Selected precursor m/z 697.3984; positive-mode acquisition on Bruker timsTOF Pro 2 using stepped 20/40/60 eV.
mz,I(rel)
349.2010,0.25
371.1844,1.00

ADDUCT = [2M+H]+
NEUTRAL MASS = 348.1950
FORMULA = C21H24N4O
PRECURSOR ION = C42H49N8O2+
FRAGMENTS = 349.2010 C21H25N4O+
RDBE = 12
